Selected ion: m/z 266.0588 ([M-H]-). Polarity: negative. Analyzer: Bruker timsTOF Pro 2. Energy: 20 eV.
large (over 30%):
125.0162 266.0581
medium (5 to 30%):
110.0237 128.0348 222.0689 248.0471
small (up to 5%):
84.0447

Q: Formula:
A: C13H14ClNO3
Q: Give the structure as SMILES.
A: O=C(O)C1CC1C(=O)NCCc1ccccc1Cl
